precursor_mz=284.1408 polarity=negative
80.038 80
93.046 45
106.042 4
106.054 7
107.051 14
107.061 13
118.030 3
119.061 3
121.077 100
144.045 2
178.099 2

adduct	[M-H]-
formula	C16H19N3O2
precursor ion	C16H18N3O2-
fragments	121.077 C7H9N2-, 119.061 C7H7N2-, 107.061 C6H7N2-, 107.051 C7H7O-, 106.054 C6H6N2-, 93.046 C5H5N2-, 80.038 C4H4N2-
groups	amide; phenol; benzene ring; imidazole
smiles	CN(Cc1cccc(O)c1)C(=O)C1CCc2cncn2C1
instrument	Bruker timsTOF Pro 2
collision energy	60 eV
ccs	171.9
